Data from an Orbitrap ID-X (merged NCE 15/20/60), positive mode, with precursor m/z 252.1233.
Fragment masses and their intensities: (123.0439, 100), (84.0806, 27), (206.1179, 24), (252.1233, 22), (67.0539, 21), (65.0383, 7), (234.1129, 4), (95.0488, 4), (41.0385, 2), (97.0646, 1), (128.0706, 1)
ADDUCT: [M+H]+
CANDIDATE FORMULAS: C13H17NO4 (+1.1 ppm), C11H19F2NOS (+1.9 ppm), C10H18FNO5 (-3.5 ppm), C14H13N5 (-4.3 ppm), C8H18ClN5O2 (+4.5 ppm)
FORMULA: C13H17NO4
FRAGMENTS: 206.1179 C12H16NO2+, 123.0439 C7H7O2+, 84.0806 C5H10N+, 67.0539 C5H7+, 65.0383 C5H5+
GROUPS: carboxylic acid, amide, piperidine, furan
SMILES: Cc1cc(C)c(C(=O)N2CCCCC2C(=O)O)o1
